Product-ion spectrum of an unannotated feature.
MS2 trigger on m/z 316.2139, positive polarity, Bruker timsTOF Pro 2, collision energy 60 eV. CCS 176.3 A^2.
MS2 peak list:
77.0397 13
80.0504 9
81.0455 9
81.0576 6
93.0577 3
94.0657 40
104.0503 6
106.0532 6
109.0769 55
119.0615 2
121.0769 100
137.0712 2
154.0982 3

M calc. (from [M+H]+): 316.2139 - 1.0073 = 315.2066 Da
Exam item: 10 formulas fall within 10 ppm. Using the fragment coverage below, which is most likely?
C14H26FN5O2 -1.4 ppm, 97%
C17H25N5O +2.3 ppm, 100%
C15H30N3O2P -3.0 ppm, 97%
C14H29N5OS -8.4 ppm, 97%
C17H25N5O is favoured by the fragmentation data (+2.3 ppm; RDBE 8).
My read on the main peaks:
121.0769 C7H9N2+, loss of C10H17N3O
109.0769 C6H9N2+, loss of C11H17N3O
106.0532 C6H6N2+, loss of C11H20N3O
104.0503 C7H6N+, loss of C10H20N4O
94.0657 C6H8N+, loss of C11H18N4O
93.0577 C6H7N+, loss of C11H19N4O
81.0576 C5H7N+, loss of C12H19N4O
81.0455 C4H5N2+, loss of C13H21N3O
80.0504 C5H6N+, loss of C12H20N4O
Structural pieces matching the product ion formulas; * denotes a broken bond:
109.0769 *Cc1c(C)n[nH]c1C
106.0532 *c1cnn(C(C)C)c1*
All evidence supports C17H25N5O with the connectivity Cc1n[nH]c(C)c1CC(=O)NC1CCCc2cnn(C(C)C)c21.
